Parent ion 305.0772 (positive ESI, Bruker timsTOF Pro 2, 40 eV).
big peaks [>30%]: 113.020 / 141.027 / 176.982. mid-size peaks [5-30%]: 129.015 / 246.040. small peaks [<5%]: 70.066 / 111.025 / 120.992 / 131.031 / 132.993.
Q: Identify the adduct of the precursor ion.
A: [M+H]+
Q: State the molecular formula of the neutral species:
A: C12H14F2N2O3S
Q: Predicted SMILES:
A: CNC(=O)C1CCCN1S(=O)(=O)c1cccc(F)c1F
